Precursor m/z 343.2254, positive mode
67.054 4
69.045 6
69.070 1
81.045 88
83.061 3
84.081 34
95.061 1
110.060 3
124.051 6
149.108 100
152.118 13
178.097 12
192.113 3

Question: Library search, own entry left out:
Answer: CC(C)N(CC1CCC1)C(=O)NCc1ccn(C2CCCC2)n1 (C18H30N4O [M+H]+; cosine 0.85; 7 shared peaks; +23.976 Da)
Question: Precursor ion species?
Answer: [M+H]+
Question: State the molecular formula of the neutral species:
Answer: C18H26N6O
Question: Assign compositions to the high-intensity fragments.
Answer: 149.108 C9H13N2+; 84.081 C5H10N+; 81.045 C4H5N2+
Question: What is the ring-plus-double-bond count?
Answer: 9
Question: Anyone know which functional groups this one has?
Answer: urea; piperidine; pyrazole
Question: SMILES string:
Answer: O=C(NCc1ccn(C2CCCC2)n1)N1CCC(n2cccn2)CC1
Question: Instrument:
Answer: Bruker timsTOF Pro 2
Question: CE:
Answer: 40 eV
Question: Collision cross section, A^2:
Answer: 184.5
